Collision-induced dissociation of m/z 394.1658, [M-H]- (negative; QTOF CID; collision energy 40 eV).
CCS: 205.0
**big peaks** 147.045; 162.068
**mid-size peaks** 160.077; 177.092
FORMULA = C23H25NO5
SMILES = COc1cc2c(cc1OC)C(CC(=O)O)N(C(=O)c1ccc3c(c1)CCC3)CC2
